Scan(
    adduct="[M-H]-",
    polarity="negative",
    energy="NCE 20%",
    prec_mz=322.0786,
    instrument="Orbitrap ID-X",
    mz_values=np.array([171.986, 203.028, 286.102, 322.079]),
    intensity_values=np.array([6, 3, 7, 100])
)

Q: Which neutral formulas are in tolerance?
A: C15H18ClN3OS (-0.1 ppm), C7H13F4N5O5 (+1.8 ppm), C11H19FN3O3PS (-3.1 ppm); 31 CHNOPSFCl formulas within 5 ppm
Q: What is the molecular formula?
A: C15H18ClN3OS
Q: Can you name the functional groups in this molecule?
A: amide; secondary amine; piperidine; thiophene; aryl chloride
Q: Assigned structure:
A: C(=O)(c1c[nH]cc1-c1ccc(Cl)s1)N1CCCC(NC)C1
